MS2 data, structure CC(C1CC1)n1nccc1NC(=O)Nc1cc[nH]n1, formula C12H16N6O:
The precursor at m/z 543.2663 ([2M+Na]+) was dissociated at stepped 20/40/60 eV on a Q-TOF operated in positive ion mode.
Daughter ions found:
174.101/5 | 215.063/5 | 215.068/9 | 283.128/100
